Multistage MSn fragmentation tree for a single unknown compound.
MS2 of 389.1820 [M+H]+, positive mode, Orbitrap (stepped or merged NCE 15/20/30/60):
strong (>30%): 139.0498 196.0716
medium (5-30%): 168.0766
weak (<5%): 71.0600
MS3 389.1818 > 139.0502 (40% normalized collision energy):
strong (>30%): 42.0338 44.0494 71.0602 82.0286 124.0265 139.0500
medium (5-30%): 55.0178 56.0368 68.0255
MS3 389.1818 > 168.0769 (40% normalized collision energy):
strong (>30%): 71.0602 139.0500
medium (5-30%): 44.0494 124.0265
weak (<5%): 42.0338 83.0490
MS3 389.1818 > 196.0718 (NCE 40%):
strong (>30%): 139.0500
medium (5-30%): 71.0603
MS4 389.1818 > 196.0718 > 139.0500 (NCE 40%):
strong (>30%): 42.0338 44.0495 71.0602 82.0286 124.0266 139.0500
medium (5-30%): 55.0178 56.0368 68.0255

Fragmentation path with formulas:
C19H25N4O5+ -(C13H18N2O3)-> C6H7N2O2+
C19H25N4O5+ -(C12H15NO3)-> C7H10N3O2+
C19H25N4O5+ -(C11H15NO2)-> C8H10N3O3+ -(C2H3NO)-> C6H7N2O2+
Formula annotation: C19H24N4O5. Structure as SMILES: n1c(OC)c(C(=O)NCC(=O)Nc2ccc(C(=O)OCCCC)cc2)cn1C.
